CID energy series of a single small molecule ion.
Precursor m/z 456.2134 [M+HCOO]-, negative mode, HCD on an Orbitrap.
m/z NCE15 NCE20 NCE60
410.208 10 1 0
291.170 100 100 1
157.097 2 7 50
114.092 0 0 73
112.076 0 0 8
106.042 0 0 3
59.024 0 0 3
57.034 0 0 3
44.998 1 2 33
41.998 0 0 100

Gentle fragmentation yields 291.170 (C16H23N2O3-) as the main ion, while stronger fragmentation makes 41.998 (CNO-) the main ion.
1. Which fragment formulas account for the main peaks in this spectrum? 291.170 C16H23N2O3-; 157.097 C7H13N2O2-; 114.092 C6H12NO-; 44.998 CHO2-; 41.998 CNO-
2. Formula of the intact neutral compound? C23H29N3O4
3. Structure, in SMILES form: COc1ccc(CCNC(=O)NC2CCCC(OC(=O)Nc3ccccc3)C2)cc1
